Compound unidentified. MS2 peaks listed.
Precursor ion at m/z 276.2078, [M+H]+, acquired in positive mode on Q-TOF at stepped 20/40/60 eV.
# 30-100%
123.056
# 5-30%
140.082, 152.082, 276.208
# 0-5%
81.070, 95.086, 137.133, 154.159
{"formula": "C16H25N3O", "smiles": "Cc1[nH]nc(C(=O)N2CC3(CCCC3)C2C(C)C)c1C", "name": "2-(4,5-dimethyl-1H-pyrazole-3-carbonyl)-1-(propan-2-yl)-2-azaspiro[3.4]octane"}
